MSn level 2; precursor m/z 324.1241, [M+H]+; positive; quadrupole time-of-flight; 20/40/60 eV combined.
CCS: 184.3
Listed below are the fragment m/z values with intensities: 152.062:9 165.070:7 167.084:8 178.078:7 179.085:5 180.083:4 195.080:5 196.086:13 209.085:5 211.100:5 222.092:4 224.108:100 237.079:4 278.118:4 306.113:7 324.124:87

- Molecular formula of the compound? C19H17NO4
- Any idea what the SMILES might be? O=C(O)C1CC(=O)N(c2cccc(-c3ccc4c(c3)CCO4)c2)C1
- Known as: 1-[3-(2,3-dihydro-1-benzofuran-5-yl)phenyl]-5-oxopyrrolidine-3-carboxylic acid
